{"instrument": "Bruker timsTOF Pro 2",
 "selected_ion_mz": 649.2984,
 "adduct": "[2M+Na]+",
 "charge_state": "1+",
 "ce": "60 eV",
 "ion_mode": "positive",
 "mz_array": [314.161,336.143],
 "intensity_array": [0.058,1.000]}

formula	C16H19N5O2
rdbe	10
groups	carboxylic acid, pyrazole
smiles	O=C(O)C1CC2CCC1CN(c1cncc(-n3cccn3)n1)C2
